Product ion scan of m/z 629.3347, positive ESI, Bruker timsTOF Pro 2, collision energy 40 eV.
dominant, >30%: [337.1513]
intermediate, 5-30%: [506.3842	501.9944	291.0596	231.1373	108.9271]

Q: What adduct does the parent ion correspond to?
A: [2M+H]+
Q: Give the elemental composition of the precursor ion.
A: C36H45N4O6+
Q: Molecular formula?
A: C18H22N2O3
Q: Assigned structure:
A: c1cccc(OC)c1CC(C)N(C)C(=O)c1cccnc1OC
